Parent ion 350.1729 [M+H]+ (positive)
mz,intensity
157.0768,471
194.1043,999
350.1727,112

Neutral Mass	349.1651
Formula	C18H19N7O
Fragments	194.1043 C8H12N5O+; 157.0768 C10H9N2+
Smiles	c1cccc(-c2cnc(CNC(=O)Nc3nn(C(C)C)cc3C#N)[nH]2)c1
Name	3-[4-cyano-1-(propan-2-yl)-1H-pyrazol-3-yl]-1-[(5-phenyl-1H-imidazol-2-yl)methyl]urea
Instrument	Bruker timsTOF Pro 2
Collision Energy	20 eV
Ccs	190.5
